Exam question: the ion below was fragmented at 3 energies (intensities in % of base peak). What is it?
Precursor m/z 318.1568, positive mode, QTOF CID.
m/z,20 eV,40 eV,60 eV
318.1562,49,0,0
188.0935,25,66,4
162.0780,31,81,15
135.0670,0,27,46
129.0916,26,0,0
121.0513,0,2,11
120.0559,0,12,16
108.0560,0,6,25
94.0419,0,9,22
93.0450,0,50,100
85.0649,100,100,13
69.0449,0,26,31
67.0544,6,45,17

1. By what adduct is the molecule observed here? [M+H]+
2. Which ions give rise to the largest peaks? 188.0935 C9H10N5+; 162.0780 C7H8N5+; 129.0916 C7H13O2+; 120.0559 C6H6N3+; 94.0419 C4H4N3+; 85.0649 C5H9O+; 69.0449 C3H5N2+; 67.0544 C5H7+
3. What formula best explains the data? C15H19N5O3
4. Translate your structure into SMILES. CC(OCC1CCCO1)C(=O)Nc1cncnc1-n1cccn1
